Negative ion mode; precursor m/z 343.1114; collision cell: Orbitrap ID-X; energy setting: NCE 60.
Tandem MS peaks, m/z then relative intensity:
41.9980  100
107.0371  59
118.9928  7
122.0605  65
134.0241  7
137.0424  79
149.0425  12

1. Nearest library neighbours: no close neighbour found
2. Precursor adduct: [M-H]-
3. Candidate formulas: C12H21N6O2PS (+0.7 ppm), C11H17FN8O2S (+2.2 ppm), C18H20N2O3S (-2.3 ppm), C18H17F5O (-3.7 ppm); 43 CHNOPSFCl formulas within 5 ppm
4. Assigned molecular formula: C18H20N2O3S
5. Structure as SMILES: COc1cccc(NC(=O)CNC(=O)c2cc3c(s2)CCCC3)c1
